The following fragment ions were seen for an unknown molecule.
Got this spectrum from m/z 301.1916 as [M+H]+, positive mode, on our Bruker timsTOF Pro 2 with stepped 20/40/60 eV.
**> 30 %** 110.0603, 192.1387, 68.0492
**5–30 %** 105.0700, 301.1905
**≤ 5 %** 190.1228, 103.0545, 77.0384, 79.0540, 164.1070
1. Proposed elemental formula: C18H24N2O2
2. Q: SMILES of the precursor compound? Cc1noc(C)c1CN(CCc1ccccc1)C1CCOC1
